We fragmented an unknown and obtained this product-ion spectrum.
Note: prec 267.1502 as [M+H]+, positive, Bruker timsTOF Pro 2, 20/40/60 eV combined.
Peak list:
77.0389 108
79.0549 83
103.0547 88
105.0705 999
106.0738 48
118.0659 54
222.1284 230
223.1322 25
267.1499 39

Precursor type [M+H]+; M(neutral) = 267.1502 - 1.0073 = 266.1429 Da.
Within 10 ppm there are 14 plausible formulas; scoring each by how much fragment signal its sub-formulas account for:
C14H19FN2O2 -0.5 ppm, 84%
C17H18N2O +3.8 ppm, 96%
C7H16F2N8O +5.3 ppm, 89%
Taking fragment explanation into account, C17H18N2O ranks highest (+3.8 ppm; RDBE 10).
Fragment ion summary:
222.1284 C16H16N+, loss of formamide (or NH3 + CO) (CH3NO)
118.0659 C8H8N+, loss of C9H11NO
105.0705 C8H9+, loss of C9H10N2O
103.0547 C8H7+, loss of C9H12N2O
79.0549 C6H7+, loss of C11H12N2O
77.0389 C6H5+, loss of C11H14N2O; phenyl
Note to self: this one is Cc1ccccc1CN1c2ccccc2CC1C(N)=O, C17H18N2O.
